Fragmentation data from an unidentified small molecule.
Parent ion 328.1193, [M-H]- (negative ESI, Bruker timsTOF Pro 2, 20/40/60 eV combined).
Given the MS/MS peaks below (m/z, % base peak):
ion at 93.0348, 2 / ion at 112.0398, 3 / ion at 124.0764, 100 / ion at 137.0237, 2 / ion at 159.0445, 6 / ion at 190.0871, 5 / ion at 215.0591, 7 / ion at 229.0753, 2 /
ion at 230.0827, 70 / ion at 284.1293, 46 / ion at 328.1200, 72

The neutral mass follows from [M-H]- as 328.1193 + 1.0073 = 329.1266 Da.
Note: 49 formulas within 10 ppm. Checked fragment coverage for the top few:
C18H19NO5 +0.8 ppm, 100%
C12H20N5O4P +3.9 ppm, 100%
C11H16FN7O4 +5.5 ppm, 100%
Candidate C18H19NO5 preferred (+0.8 ppm, RDBE 10); candidates such as C12H20N5O4P achieve the same coverage only with more heteroatom kinds.
Diagnostic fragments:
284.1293 C17H18NO3-, loss of carbon dioxide (CO2)
190.0871 C11H12NO2-, loss of C7H6O3
159.0445 C10H7O2-, loss of C8H11NO3
124.0764 C7H10NO-, loss of C11H8O4
Formula C18H19NO5 - structure Cc1oc(CN(C)C(=O)Cc2ccc3c(c2)CCO3)cc1C(=O)O.
